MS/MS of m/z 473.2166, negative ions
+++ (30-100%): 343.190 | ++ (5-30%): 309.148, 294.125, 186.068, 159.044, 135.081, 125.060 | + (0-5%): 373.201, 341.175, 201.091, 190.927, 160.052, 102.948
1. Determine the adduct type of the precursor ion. [M-H]-
2. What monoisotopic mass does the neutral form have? 474.2254
3. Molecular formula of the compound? C26H34O8
4. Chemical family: Lipids and lipid-like molecules > Steroids and steroid derivatives > Pregnane steroids
5. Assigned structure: CC1CC2C(C(O)CC3(C)C2CCC3(O)C(=O)COC(=O)CCC(=O)O)C2(C)C=CC(=O)C=C12
6. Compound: Methylprednisolone hemisuccinate
7. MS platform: Orbitrap ID-X
8. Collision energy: stepped or merged NCE 15/20/60
